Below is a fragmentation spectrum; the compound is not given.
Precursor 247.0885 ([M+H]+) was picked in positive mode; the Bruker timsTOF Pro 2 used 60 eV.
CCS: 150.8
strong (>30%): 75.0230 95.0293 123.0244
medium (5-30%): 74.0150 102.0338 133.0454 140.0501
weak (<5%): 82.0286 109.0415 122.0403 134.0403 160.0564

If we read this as [M+H]+, the neutral should be 247.0885 - 1.0073 = 246.0812 Da.
20 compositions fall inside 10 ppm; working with C13H11FN2O2 (+3.1 ppm; RDBE 9).
Main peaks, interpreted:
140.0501 C7H7FNO+, loss of C6H5NO
123.0244 C7H4FO+, loss of C6H8N2O
122.0403 C7H5FN+, loss of C6H7NO2
102.0338 C7H4N+, loss of C6H8FNO2
95.0293 C6H4F+, loss of C7H8N2O2
75.0230 C6H3+, loss of C7H9FN2O2
74.0150 C6H2+, loss of C7H10FN2O2
Parts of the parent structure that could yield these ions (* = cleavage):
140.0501 *NC(=O)c1ccccc1F
123.0244 *C(=O)c1ccccc1F
95.0293 *c1ccccc1F
75.0230 *c1ccccc1*
Everything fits COc1ccc(NC(=O)c2ccccc2F)cn1, a C13H11FN2O2 molecule.
